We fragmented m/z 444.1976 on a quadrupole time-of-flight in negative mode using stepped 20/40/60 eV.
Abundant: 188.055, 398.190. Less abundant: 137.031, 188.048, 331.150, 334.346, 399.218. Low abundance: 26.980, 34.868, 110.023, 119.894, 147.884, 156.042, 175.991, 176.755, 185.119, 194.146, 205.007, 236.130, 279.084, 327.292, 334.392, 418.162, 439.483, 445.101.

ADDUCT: [M+HCOO]-
NEUTRAL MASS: 399.1980
CANDIDATE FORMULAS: C14H34ClN7S2 (-2.9 ppm), C22H29N3O2S (+3.4 ppm), C19H25N7O3 (-6.2 ppm); 77 CHNOPSFCl formulas within 10 ppm
FORMULA: C22H29N3O2S
FRAGMENTS: 398.190 C22H28N3O2S-; 331.150 C18H23N2O2S-; 188.055 C11H10NS-; 137.031 C7H7NS-
NEUTRAL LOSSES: CH2O2 (formic acid from the adduct) to 398.190
SMILES: C(=O)(c1c(-n2cccc2)sc2c1CCC2)N1CCCC(CNC(=O)C(C)C)C1
